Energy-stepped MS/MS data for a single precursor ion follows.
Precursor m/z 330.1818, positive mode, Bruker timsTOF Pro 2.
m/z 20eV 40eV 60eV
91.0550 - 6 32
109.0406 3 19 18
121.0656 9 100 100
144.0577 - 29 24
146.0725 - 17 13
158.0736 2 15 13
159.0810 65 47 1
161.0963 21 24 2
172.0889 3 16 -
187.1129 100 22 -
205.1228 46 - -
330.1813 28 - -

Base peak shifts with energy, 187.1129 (C13H15O+) first, then 121.0656 (C8H9O+) at the top of the ramp.
Adduct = [M+H]+
Fragments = 205.1228 C13H17O2+; 187.1129 C13H15O+; 172.0889 C10H10N3+; 159.0810 C11H11O+; 158.0736 C9H8N3+; 146.0725 C8H8N3+; 144.0577 C8H6N3+; 121.0656 C8H9O+
Formula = C18H23N3O3
Smiles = COc1ccc(C(NC(=O)c2cn[nH]c2C)C2CCOCC2)cc1
